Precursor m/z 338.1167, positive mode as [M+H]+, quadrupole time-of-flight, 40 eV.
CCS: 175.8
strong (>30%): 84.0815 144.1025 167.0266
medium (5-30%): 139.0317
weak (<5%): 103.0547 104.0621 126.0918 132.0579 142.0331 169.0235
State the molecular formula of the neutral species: C17H20ClNO4. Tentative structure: O=C(O)CC1CCCCN1C(=O)Cc1cc(Cl)cc2c1OCC2.
